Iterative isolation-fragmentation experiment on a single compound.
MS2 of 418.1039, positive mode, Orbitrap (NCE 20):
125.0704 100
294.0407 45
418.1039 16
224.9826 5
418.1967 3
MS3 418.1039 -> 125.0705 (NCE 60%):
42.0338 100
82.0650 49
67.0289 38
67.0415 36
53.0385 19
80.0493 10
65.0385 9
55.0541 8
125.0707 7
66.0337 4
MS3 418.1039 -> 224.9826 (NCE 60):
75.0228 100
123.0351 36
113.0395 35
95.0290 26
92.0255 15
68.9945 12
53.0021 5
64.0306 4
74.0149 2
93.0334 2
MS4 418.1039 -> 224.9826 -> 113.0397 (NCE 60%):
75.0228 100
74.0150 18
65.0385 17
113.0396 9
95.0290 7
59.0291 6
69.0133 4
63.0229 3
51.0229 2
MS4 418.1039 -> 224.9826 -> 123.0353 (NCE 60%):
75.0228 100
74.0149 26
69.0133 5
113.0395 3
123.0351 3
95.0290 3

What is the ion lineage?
C17H19F3N3O4S+ -(C11H10F3NO3S)-> C6H9N2O+
C17H19F3N3O4S+ -(C10H15N3O)-> C7H4F3O3S+
Note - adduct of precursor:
[M+H]+
From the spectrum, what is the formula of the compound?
C17H18F3N3O4S
Structure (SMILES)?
Cc1cc(C)nc(OC2CCN(S(=O)(=O)c3ccc(OC(F)(F)F)cc3)C2)n1
